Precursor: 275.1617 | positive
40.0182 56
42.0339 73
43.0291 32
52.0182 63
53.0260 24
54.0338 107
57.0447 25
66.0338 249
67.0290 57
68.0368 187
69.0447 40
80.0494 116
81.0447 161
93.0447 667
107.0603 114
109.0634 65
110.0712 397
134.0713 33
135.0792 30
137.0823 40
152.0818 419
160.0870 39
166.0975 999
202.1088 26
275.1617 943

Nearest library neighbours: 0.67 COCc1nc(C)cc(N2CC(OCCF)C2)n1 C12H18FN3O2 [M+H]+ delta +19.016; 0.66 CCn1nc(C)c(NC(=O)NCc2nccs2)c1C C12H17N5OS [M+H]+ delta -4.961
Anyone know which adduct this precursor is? [M+H]+
Candidate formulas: C15H21F3O (-0.1 ppm), C13H18N6O (+0.8 ppm), C10H19FN6O2 (-3.4 ppm), C18H20F2 (+4.1 ppm), C12H22F4O2 (-4.3 ppm); 6 CHNOPSFCl formulas within 5 ppm
Neutral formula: C13H18N6O
Groups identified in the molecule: methoxy; pyrimidine
Elucidated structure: COCc1nc(C)cc(N2CC(c3n[nH]c(C)n3)C2)n1
Which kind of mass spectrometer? Orbitrap ID-X, MSn scans merged into one pseudo-MS2
Which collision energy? stepped or merged NCE 20/40/45/60
